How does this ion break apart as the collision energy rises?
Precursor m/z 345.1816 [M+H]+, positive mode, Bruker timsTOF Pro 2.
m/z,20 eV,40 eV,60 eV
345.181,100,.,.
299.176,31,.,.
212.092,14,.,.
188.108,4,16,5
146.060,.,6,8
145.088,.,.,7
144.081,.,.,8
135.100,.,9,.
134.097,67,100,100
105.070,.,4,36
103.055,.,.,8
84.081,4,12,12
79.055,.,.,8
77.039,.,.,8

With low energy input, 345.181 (C19H25N2O4+) is the prominent product ion; with high energy input, 134.097 (C9H12N+) is.
- What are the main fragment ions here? 299.176 C18H23N2O2+, 212.092 C10H14NO4+, 188.108 C12H14NO+, 134.097 C9H12N+, 105.070 C8H9+, 84.081 C5H10N+
- Candidate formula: C19H24N2O4
- What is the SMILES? Cc1cccc(N2CC(C(=O)NC3(C(=O)O)CCCC3)CC2=O)c1C
